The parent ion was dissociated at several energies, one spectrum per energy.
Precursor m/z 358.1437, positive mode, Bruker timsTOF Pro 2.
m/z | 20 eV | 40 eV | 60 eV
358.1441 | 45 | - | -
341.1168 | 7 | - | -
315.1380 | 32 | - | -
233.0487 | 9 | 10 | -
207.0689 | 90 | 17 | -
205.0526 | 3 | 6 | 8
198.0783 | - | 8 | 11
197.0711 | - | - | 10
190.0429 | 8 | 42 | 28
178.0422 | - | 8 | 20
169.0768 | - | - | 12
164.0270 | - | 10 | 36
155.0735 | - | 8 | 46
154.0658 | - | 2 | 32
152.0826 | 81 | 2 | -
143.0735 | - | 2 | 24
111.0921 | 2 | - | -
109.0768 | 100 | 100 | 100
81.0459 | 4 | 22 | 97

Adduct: [M+H]+
Peak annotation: 207.0689 C11H12ClN2+; 197.0711 C12H9N2O+; 190.0429 C11H9ClN+; 178.0422 C10H9ClN+; 169.0768 C11H9N2+; 164.0270 C9H7ClN+; 155.0735 C11H9N+; 154.0658 C11H8N+
Molecular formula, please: C18H20ClN5O
Predicted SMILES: CCn1ccc(CNC(=O)N2CCn3c(cc4c(Cl)cccc43)C2)n1
